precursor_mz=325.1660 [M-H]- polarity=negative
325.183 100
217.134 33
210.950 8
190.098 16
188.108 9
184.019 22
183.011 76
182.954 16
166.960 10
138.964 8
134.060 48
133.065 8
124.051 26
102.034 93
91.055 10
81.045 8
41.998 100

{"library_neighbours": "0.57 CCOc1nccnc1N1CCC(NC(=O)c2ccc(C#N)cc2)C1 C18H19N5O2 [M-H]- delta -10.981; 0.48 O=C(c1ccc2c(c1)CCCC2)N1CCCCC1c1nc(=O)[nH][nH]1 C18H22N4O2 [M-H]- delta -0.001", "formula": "C18H22N4O2", "fragments": "134.060 C8H8NO-, 102.034 C7H4N-, 41.998 CNO-", "rdbe": "10", "smiles": "Cc1cc(C(=O)N2CCC(NC(=O)c3ccccc3C)CC2)n[nH]1", "instrument": "Orbitrap ID-X", "collision_energy": "NCE 45%"}
